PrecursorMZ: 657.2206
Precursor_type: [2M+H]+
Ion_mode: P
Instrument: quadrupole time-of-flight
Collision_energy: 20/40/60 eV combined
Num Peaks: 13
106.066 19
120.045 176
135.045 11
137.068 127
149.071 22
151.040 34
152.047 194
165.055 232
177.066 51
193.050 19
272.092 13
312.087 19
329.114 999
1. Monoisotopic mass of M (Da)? 328.1059
2. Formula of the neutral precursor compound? C17H16N2O5
3. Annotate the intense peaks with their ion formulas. 329.114 C17H17N2O5+, 177.066 C9H9N2O2+, 165.055 C9H9O3+, 151.040 C8H7O3+, 120.045 C7H6NO+
4. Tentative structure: NC(=O)c1ccc(NC(=O)COc2ccc3c(c2)OCCO3)cc1
